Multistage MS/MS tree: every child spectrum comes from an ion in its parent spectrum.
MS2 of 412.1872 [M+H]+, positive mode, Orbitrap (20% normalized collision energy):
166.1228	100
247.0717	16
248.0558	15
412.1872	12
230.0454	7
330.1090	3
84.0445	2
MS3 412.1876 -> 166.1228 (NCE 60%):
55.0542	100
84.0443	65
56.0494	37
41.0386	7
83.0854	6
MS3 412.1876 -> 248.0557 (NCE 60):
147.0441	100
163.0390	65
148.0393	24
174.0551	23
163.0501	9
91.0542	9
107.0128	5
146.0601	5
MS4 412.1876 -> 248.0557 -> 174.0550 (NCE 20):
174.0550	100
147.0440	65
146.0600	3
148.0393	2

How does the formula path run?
C22H26N3O5+ -(C12H10N2O4)-> C10H16NO+
1. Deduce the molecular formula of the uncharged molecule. C22H25N3O5
2. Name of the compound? N-(1-cyclohexyl-5-oxopyrrolidin-3-yl)-5-(2,3-dihydro-1,4-benzodioxin-6-yl)-1,3-oxazole-4-carboxamide
3. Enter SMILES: O=C(NC1CC(=O)N(C2CCCCC2)C1)c1ncoc1-c1ccc2c(c1)OCCO2
